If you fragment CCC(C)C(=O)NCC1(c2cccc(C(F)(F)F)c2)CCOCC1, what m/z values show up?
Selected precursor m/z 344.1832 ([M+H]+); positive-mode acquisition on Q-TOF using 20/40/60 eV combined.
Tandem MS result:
85.0659:62 159.0430:346 173.0580:46 177.0520:55 197.0581:76 199.0737:91 213.0890:37 222.1097:20 223.0934:29 225.0892:59 240.1194:24 243.0999:182 260.1267:872 324.1782:315 344.1838:999
